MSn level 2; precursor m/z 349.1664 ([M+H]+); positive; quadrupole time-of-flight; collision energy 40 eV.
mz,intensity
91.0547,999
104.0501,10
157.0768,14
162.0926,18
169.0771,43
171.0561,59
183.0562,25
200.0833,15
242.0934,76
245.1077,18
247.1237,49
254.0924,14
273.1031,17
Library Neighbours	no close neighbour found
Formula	C20H20N4O2
Smiles	CN(Cc1ccccc1)C(=O)Cn1cc(C(N)=O)c(-c2ccccc2)n1
